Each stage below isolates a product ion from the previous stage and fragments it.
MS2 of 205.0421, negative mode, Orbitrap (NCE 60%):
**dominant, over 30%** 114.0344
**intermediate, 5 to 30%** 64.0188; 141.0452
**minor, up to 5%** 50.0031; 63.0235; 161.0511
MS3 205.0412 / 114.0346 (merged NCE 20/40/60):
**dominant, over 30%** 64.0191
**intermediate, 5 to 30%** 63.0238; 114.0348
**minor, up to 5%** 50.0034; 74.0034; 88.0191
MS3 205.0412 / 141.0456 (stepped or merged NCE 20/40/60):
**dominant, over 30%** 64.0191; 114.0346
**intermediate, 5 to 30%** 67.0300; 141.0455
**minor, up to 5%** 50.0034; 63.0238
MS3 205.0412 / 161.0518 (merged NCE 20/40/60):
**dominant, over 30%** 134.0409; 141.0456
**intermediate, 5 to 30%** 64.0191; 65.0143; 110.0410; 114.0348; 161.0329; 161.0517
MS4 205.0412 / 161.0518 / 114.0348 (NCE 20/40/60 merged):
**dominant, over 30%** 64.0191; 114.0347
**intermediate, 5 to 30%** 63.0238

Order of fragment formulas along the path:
C10H6FN2O2-, minus CHFO2 gives C9H5N2-
C10H6FN2O2-, minus CO2 gives C9H6FN2-, minus CH2FN gives C8H4N-
So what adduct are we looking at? [M-H]-
Elemental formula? C10H7FN2O2
Structure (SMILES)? O=C(O)c1ccc(-n2cccn2)c(F)c1
What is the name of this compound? 3-fluoro-4-(1H-pyrazol-1-yl)benzoic acid
